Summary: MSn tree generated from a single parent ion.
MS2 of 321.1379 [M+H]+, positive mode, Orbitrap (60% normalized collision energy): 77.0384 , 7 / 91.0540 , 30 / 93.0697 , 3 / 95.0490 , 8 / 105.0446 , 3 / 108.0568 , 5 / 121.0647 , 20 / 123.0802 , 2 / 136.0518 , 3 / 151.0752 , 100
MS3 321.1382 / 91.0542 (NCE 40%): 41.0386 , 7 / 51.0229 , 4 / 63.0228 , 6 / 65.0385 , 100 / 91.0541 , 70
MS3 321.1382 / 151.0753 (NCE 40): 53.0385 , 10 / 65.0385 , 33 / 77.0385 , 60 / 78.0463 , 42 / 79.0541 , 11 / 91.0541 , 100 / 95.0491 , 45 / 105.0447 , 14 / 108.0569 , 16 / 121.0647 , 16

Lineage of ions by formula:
C15H21N4O2S+, minus C8H14N4O2S gives C7H7+
C15H21N4O2S+, minus C6H10N4S gives C9H11O2+
Which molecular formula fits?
C15H20N4O2S
Predicted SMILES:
COc1cc(CN2CCN(c3cnsn3)CC2)cc(OC)c1
Which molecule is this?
1-[(3,5-dimethoxyphenyl)methyl]-4-(1,2,5-thiadiazol-3-yl)piperazine
